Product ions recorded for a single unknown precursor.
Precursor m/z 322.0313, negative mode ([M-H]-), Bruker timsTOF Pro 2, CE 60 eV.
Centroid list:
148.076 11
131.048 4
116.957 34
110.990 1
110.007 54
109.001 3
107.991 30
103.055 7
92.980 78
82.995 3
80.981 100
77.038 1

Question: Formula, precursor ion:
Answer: C15H13ClNO3S-
Question: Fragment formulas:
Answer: 148.076 C9H10NO-; 131.048 C9H7O-; 116.957 C4H2ClS-; 110.007 C5H4NS-; 107.991 C5H2NS-; 103.055 C8H7-; 92.980 C5HS-; 80.981 C4HS-
Question: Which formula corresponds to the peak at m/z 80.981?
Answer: C4HS-
Question: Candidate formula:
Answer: C15H14ClNO3S
Question: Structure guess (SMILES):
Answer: O=C(CCc1ccccc1C(=O)O)NCc1ccc(Cl)s1
